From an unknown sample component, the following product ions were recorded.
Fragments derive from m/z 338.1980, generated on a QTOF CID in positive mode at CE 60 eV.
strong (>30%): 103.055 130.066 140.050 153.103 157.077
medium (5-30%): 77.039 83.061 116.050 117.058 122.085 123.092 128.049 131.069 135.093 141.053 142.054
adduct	[M+H]+
neutral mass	337.1903
precursor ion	C19H24N5O+
fragments	157.077 C10H9N2+; 153.103 C8H13N2O+; 140.050 C10H6N+; 130.066 C9H8N+; 122.085 C7H10N2+; 117.058 C8H7N+; 116.050 C8H6N+; 77.039 C6H5+
formula	C19H23N5O
smiles	Cn1nccc1C1OCCC1CNCc1c[nH]nc1-c1ccccc1
